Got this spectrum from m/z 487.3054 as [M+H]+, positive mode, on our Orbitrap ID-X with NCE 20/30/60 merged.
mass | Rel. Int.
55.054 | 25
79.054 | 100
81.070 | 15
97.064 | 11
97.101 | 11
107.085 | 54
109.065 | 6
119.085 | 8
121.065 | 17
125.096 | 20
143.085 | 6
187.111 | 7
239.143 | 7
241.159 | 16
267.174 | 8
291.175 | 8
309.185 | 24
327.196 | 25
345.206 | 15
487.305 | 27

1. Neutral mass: 486.2981
2. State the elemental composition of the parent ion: C29H43O6+
3. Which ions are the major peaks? 327.196 C21H27O3+, 309.185 C21H25O2+, 241.159 C17H21O+, 125.096 C8H13O+, 121.065 C8H9O+, 107.085 C8H11+, 79.054 C6H7+, 55.054 C4H7+
4. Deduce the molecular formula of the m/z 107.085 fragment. C8H11+
5. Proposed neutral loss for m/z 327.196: C8H16O3
6. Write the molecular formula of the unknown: C29H42O6
7. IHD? 9
8. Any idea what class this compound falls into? Lipids and lipid-like molecules > Steroids and steroid derivatives > Pregnane steroids
9. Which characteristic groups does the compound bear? ester; ketone; alcohol; steroid-type tetracycle
10. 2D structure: CC12CCC(=O)C=C1CCC1C2C(O)CC2(C)C1CCC2(O)C(=O)COC(=O)CCC1CCCC1
11. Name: Hydrocortisone cypionate
